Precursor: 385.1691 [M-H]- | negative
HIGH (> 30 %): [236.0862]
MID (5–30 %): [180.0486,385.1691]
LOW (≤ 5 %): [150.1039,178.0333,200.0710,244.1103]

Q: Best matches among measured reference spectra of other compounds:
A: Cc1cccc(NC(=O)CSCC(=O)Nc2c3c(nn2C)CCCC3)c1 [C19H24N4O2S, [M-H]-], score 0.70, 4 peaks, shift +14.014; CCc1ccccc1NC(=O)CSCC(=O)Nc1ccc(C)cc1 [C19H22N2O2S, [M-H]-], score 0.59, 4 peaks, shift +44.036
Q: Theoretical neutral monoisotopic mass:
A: 386.1776
Q: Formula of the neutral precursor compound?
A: C20H26N4O2S
Q: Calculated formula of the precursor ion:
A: C20H25N4O2S-
Q: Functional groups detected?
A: amide, thioether, benzene ring, pyrazole
Q: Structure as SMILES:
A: Cc1ccc(NC(=O)CSC(C)C(=O)Nc2c3c(nn2C)CCCC3)cc1
Q: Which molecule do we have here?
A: N-(2-methyl-4,5,6,7-tetrahydro-2H-indazol-3-yl)-2-({[(4-methylphenyl)carbamoyl]methyl}sulfanyl)propanamide
Q: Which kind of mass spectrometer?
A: Bruker timsTOF Pro 2
Q: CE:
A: 20 eV
Q: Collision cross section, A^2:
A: 256.4
